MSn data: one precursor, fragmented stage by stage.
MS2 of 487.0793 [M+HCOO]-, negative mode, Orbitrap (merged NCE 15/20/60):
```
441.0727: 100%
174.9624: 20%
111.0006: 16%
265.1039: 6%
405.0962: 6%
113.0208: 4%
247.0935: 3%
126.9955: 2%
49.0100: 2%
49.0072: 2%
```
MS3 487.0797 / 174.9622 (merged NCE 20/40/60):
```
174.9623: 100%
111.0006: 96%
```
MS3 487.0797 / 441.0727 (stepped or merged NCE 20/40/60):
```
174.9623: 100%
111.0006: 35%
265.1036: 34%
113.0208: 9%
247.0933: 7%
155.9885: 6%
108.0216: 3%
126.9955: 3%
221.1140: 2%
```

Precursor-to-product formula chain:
C22H22ClF2O6S-, minus C16H18F2O4 gives C6H4ClO2S-
C22H22ClF2O6S-, minus CH2O2 gives C21H20ClF2O4S-
1. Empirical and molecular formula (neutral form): C21H21ClF2O4S
2. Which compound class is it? Lipids and lipid-like molecules > Fatty Acyls > Fatty acids and conjugates
3. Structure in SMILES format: c1cc(Cl)ccc1S(=O)(=O)C1(c2cc(F)ccc2F)CCC(CCC(=O)O)CC1
